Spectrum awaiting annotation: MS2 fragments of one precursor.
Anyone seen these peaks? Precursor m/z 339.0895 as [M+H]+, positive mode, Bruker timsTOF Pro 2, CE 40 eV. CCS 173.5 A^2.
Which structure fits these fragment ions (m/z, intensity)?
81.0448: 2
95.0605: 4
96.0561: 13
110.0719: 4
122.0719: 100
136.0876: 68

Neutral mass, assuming [M+H]+: 339.0895 - 1.0073 = 338.0822 Da.
Taking C15H13F3N4S from the 101 candidates at 10 ppm (+2.7 ppm error, RDBE 10).
Breaking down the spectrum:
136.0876 C7H10N3+, loss of C8H4F3NS
122.0719 C6H8N3+, loss of C9H6F3NS
110.0719 C5H8N3+, loss of C10H6F3NS
96.0561 C4H6N3+, loss of C11H8F3NS
Likely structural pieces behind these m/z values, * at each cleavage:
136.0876 *Cc1nnc(C)n1C1CC1
122.0719 *c1nnc(C)n1C1CC1
110.0719 *c1nnc(*)n1C1CC1
96.0561 *Cc1nnc(C)n1*
Answer: C15H13F3N4S, Cc1nnc(CSc2ccc(C#N)c(C(F)(F)F)c2)n1C1CC1
Some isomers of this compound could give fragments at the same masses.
